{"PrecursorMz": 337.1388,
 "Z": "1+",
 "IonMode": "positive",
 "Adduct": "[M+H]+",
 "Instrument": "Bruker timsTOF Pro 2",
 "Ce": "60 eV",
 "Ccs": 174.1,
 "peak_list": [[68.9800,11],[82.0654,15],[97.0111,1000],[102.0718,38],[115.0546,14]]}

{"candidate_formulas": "C17H21FN2O2S (+2.2 ppm), C14H20ClF3N4 (-4.0 ppm), C10H18F2N8OS (+6.8 ppm), C16H20F4O3 (-9.9 ppm); 65 CHNOPSFCl formulas within 10 ppm", "formula": "C17H21FN2O2S", "smiles": "O=C(CCc1ccoc1)NCC1CC(F)CN1Cc1cccs1", "name": "N-{[(2S,4S)-4-fluoro-1-[(thiophen-2-yl)methyl]pyrrolidin-2-yl]methyl}-3-(furan-3-yl)propanamide"}
